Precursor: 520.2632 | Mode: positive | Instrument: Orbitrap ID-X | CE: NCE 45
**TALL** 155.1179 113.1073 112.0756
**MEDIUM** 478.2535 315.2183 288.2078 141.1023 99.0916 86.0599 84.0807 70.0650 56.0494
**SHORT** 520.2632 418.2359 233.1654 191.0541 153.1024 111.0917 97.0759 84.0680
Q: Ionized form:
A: [M+H]+
Q: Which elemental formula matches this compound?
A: C25H32F3N7O2
Q: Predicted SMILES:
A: N1(C2=Nn3c(nnc3C(F)(F)F)CC2)CCC(c2ccc(OCCN3CCN(C(C)=O)CC3)cc2)CC1
